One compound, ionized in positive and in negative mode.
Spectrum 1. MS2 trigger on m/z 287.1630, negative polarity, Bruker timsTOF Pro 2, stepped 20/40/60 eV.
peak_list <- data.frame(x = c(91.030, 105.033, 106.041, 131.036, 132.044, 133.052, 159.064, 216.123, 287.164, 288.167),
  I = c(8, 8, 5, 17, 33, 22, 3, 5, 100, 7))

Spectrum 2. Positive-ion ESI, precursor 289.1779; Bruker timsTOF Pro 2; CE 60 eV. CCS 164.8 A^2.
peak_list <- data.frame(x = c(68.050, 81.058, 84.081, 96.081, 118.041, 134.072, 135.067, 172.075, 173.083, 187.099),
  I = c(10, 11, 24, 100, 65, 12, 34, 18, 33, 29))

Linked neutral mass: 288.1703 from 287.1630 as [M-H]-; 288.1706 from 289.1779 as [M+H]+
{"formula": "C14H20N6O", "fragments": "from the [M+H]+ precursor, 187.099 C10H11N4+, 173.083 C9H9N4+, 135.067 C6H7N4+, 118.041 C6H4N3+, 96.081 C6H10N+", "smiles": "c12ncnc(NC3CCN(CC(=O)NC)CC3)c1cc[nH]2"}
